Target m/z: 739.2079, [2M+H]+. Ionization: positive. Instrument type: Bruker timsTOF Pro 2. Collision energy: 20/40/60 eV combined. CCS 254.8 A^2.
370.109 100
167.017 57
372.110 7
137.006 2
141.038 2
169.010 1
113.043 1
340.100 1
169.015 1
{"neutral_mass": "369.1010", "formula": "C18H18F3NO2S", "groups": "amide; benzene ring; thiophene; trifluoromethyl", "smiles": "O=C(NC(CCc1ccccc1)C(F)(F)F)c1cc2c(s1)CCOC2"}
